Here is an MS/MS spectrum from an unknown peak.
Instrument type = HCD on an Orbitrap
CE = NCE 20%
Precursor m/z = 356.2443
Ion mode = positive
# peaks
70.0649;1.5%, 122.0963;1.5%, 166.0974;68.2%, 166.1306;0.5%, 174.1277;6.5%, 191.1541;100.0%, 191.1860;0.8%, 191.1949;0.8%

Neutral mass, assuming [M+H]+: 356.2443 - 1.0073 = 355.2370 Da.
Within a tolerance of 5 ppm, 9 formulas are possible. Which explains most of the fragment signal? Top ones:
C20H29N5O -0.5 ppm, 99%
C12H31ClFN9 -1.3 ppm, 39%
C17H30FN5O2 -3.7 ppm, 99%
Tied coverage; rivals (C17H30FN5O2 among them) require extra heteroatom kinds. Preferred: C20H29N5O, -0.5 ppm, RDBE 9.
Taking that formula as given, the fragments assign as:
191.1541 C12H19N2+, loss of C8H11N3O
174.1277 C12H16N+, loss of C8H14N4O
166.0974 C8H12N3O+, loss of C12H18N2
Pieces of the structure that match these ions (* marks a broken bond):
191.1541 *N1Cc2ccccc2N(C)CC1CC
174.1277 *Cc1ccccc1N(C)CC(*)CC
166.0974 *C(=O)Nc1cc(CCC)nn1C
In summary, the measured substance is CCCc1cc(NC(=O)N2Cc3ccccc3N(C)CC2CC)n(C)n1, of composition C20H29N5O.
